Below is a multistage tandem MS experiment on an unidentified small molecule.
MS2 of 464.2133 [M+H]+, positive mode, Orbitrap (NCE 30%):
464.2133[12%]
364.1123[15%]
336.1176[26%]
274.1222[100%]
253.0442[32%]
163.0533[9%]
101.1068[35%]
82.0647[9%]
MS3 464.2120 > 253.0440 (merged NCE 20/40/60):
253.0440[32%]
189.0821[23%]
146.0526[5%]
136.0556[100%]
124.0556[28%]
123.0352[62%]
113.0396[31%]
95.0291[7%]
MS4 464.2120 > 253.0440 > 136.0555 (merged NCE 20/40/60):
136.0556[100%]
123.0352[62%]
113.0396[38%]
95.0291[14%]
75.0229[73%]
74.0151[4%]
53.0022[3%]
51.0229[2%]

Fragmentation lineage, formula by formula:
C22H31FN5O3S+ -(C11H21N3O)-> C11H10FN2O2S+
Question: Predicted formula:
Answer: C22H30FN5O3S
Question: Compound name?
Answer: 1-(1-{[1-(4-FLUOROPHENYL)-3,5-DIMETHYL-1H-PYRAZOL-4-YL]SULFONYL}PIPERIDINE-4-CARBONYL)-4-METHYLPIPERAZINE
Question: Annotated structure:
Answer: Cc1nn(-c2ccc(F)cc2)c(C)c1S(=O)(=O)N1CCC(C(=O)N2CCN(C)CC2)CC1
